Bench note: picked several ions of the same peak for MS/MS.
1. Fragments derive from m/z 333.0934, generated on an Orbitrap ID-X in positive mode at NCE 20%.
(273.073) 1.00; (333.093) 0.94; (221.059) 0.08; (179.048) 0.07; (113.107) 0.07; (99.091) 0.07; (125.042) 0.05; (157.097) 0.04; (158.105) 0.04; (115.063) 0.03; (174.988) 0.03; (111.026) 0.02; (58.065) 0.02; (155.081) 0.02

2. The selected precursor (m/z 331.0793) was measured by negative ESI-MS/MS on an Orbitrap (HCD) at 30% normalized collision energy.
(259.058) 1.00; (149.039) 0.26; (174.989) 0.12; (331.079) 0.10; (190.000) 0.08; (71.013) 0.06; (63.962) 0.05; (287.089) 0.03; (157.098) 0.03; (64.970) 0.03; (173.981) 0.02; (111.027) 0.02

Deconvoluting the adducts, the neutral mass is 332.0861 from 333.0934 as [M+H]+, 332.0866 from 331.0793 as [M-H]-.
formula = C13H20N2O4S2
fragments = from the [M-H]- precursor, 259.058 C10H15N2O2S2-, 190.000 C6H8NO2S2-, 174.989 C6H7O2S2-, 149.039 C4H9N2O2S-, 71.013 C3H3O2-
smiles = Cc1cc(C)c(S(=O)(=O)N2CCN(CCC(=O)O)CC2)s1
